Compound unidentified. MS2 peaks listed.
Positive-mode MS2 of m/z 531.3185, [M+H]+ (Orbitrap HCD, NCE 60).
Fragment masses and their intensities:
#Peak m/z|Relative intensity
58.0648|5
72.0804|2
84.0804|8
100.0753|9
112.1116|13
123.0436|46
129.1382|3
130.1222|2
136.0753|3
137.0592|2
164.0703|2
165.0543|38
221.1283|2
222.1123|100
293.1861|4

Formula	C28H42N4O6
Class	Benzenoids / Phenols
Smiles	NCCCN(CCCCNCCCNC(=O)CCc1ccc(O)c(O)c1)C(=O)CCc1ccc(O)c(O)c1
Name	Kukoamine B
